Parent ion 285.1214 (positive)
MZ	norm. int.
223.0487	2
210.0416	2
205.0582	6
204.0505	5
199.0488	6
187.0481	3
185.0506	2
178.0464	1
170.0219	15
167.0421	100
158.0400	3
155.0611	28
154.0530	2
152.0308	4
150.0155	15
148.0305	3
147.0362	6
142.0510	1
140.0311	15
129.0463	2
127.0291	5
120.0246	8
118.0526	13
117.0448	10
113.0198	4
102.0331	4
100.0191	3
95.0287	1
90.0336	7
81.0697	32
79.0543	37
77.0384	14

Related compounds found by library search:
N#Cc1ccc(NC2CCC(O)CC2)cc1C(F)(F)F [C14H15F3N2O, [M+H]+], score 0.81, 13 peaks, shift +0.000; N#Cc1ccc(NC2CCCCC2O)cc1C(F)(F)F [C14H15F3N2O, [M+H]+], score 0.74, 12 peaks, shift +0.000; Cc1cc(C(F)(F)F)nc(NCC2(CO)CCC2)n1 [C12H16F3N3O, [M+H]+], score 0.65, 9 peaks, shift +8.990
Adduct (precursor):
[M+H]+
Candidate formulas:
C14H15F3N2O (+1.7 ppm), C8H17FN4O6 (+3.2 ppm), C7H12F4N8 (+7.1 ppm), C7H18FN6O3P (-7.3 ppm); 31 CHNOPSFCl formulas within 10 ppm
Empirical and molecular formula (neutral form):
C14H15F3N2O
Structurally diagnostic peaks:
77.0384 = phenyl
What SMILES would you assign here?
OC1CCCC(Nc2ccc(C#N)c(C(F)(F)F)c2)C1
Instrument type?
Bruker timsTOF Pro 2
Which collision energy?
60 eV
CCS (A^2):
165.8
